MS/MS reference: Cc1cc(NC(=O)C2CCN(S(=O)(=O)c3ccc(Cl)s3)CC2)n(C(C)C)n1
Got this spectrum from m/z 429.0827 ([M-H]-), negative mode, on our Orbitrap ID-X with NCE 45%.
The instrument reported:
	80.9796[0.04]
	96.0560[0.04]
	116.9564[0.20]
	159.9523[0.36]
	180.9181[0.09]
	195.9288[1.00]
